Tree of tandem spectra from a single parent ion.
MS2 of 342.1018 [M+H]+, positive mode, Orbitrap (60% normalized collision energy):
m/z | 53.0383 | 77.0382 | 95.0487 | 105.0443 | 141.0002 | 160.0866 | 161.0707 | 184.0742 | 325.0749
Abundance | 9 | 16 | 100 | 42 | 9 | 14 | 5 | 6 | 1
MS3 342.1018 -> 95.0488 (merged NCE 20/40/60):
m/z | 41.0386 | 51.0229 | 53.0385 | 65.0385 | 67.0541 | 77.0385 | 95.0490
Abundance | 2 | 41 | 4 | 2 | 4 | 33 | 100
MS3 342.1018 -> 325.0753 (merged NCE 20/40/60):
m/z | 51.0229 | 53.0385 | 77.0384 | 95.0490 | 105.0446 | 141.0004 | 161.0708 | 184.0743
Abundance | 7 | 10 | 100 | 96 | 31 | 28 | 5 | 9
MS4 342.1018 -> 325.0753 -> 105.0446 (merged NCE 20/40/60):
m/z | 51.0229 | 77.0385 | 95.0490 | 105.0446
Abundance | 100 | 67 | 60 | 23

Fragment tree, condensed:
C16H16N5O2S+ -(H3N)-> C16H13N4O2S+
Formula: C16H15N5O2S
Can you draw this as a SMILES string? Cc1nc(NC(N)=NS(=O)(=O)c2ccccc2)nc2ccccc12
